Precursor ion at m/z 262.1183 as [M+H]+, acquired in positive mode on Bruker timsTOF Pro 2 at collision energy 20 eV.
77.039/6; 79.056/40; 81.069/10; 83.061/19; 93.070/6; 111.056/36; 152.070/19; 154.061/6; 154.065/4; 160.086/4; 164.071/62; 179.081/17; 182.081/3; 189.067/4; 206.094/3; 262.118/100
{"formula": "C13H15N3O3", "smiles": "C1C=CCC2C(=O)N(Cc3noc(CC)n3)C(=O)C12"}
